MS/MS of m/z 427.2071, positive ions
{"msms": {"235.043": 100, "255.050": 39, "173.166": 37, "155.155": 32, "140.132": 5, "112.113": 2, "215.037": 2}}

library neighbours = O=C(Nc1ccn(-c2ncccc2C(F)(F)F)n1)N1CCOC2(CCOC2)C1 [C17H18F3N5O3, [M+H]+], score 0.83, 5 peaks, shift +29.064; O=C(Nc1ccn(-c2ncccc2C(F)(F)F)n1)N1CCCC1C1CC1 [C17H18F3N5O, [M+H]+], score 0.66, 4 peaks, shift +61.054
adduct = [M+H]+
formula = C19H25F3N6O2
fragments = 255.050 C10H6F3N4O+; 173.166 C9H21N2O+; 155.155 C9H19N2+; 140.132 C8H16N2+
smiles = CC1CN(CC(C)(C)O)CCN1C(=O)Nc1ccn(-c2ncccc2C(F)(F)F)n1
instrument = Bruker timsTOF Pro 2
collision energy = 40 eV
ccs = 195.1
